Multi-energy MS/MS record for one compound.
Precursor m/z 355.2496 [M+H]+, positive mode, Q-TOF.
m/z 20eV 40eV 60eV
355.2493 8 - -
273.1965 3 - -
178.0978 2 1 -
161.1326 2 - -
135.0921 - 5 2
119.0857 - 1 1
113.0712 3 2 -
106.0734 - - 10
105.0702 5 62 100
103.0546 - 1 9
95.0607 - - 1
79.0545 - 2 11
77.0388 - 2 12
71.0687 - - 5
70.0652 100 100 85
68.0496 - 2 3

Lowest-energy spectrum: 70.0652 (C4H8N+) on top. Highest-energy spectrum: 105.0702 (C8H9+) on top.
Chemical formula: C21H30N4O. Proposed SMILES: N(C(=O)N1CCCC1c1cnn(C)c1)C(CC(C)C)c1ccccc1C.
